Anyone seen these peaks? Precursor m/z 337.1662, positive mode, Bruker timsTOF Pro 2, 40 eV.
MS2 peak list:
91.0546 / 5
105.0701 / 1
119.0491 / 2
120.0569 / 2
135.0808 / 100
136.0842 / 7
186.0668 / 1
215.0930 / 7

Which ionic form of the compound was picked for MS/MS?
[M+H]+
What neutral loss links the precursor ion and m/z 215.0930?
C8H10O
Assigned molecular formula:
C19H20N4O2
Equivalents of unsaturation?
12
Assigned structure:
COc1ccc(CNc2ccc(-c3nc(C)cc(=O)[nH]3)cn2)cc1C
